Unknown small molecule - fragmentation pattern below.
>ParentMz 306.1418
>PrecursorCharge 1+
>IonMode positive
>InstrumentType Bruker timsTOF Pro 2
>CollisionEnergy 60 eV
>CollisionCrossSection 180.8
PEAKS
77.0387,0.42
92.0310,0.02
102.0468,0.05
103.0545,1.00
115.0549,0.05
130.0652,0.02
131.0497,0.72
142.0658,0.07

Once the [M+H]+ adduct is accounted for, M = 306.1418 - 1.0073 = 305.1345 Da.
My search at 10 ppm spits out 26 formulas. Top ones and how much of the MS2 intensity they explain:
C11H15N9O2 -1.1 ppm, 100%
C16H17F2N3O +1.8 ppm, 100%
C19H16FN3 +5.6 ppm, 99%
C9H14F3N9 +6.9 ppm, 100%
C16H17F2N3O or C11H15N9O2? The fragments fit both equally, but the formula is C16H17F2N3O (+1.8 ppm, RDBE 9).
Observed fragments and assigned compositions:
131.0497 C9H7O+, loss of C7H11F2N3
103.0545 C8H7+, loss of C8H11F2N3O
77.0387 C6H5+, loss of C10H13F2N3O; phenyl
Here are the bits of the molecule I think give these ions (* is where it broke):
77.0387 *c1ccc(*)cc1
Structure: O=C(Nc1cnn(CC(F)F)c1)c1ccc(C2CCC2)cc1 (C16H17F2N3O).
